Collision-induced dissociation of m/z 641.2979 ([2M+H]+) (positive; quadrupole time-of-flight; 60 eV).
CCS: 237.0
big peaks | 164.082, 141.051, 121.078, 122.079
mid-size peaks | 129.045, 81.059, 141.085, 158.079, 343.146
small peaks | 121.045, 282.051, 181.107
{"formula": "C16H18F2N4O", "fragments": "181.107 C8H13N4O+, 164.082 C8H10N3O+, 141.051 C8H7F2+, 121.045 C8H6F+", "smiles": "c1ccc(F)c(C(C)NC(=O)NC2CCc3cn[nH]c3C2)c1F"}
